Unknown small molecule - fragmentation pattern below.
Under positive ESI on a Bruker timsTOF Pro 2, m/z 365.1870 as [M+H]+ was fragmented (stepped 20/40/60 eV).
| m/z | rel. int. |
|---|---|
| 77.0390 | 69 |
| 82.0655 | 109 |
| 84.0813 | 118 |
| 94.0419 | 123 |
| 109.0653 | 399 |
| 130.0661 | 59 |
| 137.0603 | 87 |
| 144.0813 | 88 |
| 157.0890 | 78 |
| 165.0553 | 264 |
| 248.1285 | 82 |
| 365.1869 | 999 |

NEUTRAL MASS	364.1787
PRECURSOR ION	C22H25N2O3+
FRAGMENTS	165.0553 C9H9O3+, 109.0653 C7H9O+, 94.0419 C6H6O+, 84.0813 C5H10N+, 82.0655 C5H8N+
DIAGNOSTIC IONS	130.0661 = indolylmethyl (quinolinium); 84.0813 = tetrahydropyridinium (piperidine type); 77.0390 = phenyl
FORMULA	C22H24N2O3
RDBE	12
GROUPS	carboxylic acid, methoxy, tertiary amine, benzene ring, indole, piperidine
SMILES	COc1cccc(C(C(=O)O)N2CCC(c3c[nH]c4ccccc34)CC2)c1
